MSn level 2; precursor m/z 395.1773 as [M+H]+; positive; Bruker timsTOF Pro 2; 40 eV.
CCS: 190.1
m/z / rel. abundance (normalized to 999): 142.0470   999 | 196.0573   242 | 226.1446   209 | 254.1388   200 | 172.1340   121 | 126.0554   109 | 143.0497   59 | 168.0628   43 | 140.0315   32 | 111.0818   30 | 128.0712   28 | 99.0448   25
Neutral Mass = 394.1704
Precursor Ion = C20H25F2N2O4+
Fragments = 254.1388 C13H20NO4+; 196.0573 C10H8F2NO+; 172.1340 C9H18NO2+; 142.0470 C7H6F2N+; 126.0554 C6H8NO2+
Formula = C20H24F2N2O4
Rdbe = 9
Groups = amide, lactam, benzene ring, aryl fluoride
Smiles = O=C(C1CC(=O)N(c2c(F)cccc2F)C1)N1CCOCC2(CCOCC2)C1
